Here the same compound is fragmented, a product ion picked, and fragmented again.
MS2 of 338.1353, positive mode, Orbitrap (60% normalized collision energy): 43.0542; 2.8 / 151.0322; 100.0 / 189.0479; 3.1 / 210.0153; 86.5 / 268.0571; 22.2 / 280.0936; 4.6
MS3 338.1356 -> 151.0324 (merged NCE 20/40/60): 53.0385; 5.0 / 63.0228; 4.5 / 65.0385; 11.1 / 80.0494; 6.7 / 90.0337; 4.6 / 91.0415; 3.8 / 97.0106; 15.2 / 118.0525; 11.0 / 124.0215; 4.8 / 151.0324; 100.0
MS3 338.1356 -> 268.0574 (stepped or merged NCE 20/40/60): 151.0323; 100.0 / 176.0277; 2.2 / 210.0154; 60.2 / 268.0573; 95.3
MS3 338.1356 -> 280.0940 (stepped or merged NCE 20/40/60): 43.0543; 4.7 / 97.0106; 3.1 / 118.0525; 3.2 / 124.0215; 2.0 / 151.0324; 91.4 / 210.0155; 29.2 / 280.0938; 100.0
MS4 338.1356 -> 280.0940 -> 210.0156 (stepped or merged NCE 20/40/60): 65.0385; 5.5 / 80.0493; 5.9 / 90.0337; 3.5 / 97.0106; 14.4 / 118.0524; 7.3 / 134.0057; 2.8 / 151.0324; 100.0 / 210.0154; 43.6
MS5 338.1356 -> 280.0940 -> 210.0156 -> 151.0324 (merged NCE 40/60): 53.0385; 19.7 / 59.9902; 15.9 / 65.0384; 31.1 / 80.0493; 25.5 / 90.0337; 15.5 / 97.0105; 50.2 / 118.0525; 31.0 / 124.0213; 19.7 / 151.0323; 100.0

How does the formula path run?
C16H24N3OS2+ -(C5H10)-> C11H14N3OS2+
C16H24N3OS2+ -(C3H6O)-> C13H18N3S2+ -(C5H10)-> C8H8N3S2+ -(CHNS)-> C7H7N2S+
1. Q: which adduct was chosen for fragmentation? [M+H]+
2. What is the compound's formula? C16H23N3OS2
3. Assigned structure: c1(N)nc(SCCC(C)C)nc2sc3c(c12)CC(C)(C)OC3
4. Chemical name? 2-(isopentylsulfanyl)-6,6-dimethyl-5,8-dihydro-6H-pyrano[4',3':4,5]thieno[2,3-d]pyrimidin-4-amine
